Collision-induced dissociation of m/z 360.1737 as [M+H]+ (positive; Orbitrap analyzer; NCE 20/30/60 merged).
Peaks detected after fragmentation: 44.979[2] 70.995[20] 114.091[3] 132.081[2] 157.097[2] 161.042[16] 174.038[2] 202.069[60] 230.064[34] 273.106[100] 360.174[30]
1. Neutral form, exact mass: 359.1667
2. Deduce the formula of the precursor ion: C19H26N3O2S+
3. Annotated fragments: 273.106 C15H17N2OS+; 230.064 C13H12NOS+; 202.069 C12H12NS+
4. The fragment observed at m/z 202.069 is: C12H12NS+
5. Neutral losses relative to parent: C4H9NO (morpholine) to 273.106
6. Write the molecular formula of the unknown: C19H25N3O2S
7. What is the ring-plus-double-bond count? 9
8. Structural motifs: amide, tertiary amine, benzene ring, morpholine, thiazole
9. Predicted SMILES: CCc1ccc(-c2nc(C)c(C(=O)NCCN3CCOCC3)s2)cc1
